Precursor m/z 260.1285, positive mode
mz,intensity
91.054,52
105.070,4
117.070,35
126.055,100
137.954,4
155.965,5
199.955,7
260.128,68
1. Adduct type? [M+H]+
2. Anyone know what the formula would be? C15H17NO3
3. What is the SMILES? Cc1c(O)c(=O)ccn1C(CO)Cc1ccccc1
4. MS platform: Orbitrap ID-X
5. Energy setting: NCE 20
